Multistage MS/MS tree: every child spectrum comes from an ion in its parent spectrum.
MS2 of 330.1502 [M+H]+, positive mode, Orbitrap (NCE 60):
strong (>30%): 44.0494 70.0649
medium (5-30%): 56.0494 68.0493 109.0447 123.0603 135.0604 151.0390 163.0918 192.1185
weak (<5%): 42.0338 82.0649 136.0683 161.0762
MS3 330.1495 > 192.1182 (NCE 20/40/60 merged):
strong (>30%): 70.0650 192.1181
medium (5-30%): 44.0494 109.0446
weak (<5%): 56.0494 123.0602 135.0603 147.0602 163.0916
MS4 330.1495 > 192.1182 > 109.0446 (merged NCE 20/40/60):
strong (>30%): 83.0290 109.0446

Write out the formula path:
C19H21FNO3+ -(C7H6O3)-> C12H15FN+ -(C5H9N)-> C7H6F+
Formula	C19H20FNO3
Smiles	Fc1ccc(C2CCNCC2COc2ccc3c(c2)OCO3)cc1
Name	paroxetine
